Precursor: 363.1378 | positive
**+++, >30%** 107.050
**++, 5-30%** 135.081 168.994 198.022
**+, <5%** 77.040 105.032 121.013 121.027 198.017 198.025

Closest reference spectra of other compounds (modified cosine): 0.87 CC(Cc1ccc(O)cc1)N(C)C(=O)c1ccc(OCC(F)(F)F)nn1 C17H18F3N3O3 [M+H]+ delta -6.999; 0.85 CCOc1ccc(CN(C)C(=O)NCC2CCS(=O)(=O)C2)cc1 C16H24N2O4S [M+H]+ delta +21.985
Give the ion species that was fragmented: [M+H]+
Chemical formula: C18H22N2O4S
Major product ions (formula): 198.022 C8H8NO3S+; 168.994 C7H5O3S+; 135.081 C9H11O+; 107.050 C7H7O+; 105.032 C7H5O+
Q: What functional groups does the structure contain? amide, sulfonamide, benzene ring
Best-matching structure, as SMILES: CCOc1ccc(CN(C)C(=O)c2cccc(S(=O)(=O)NC)c2)cc1
Instrument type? Bruker timsTOF Pro 2
Collision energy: 40 eV
CCS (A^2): 204.0
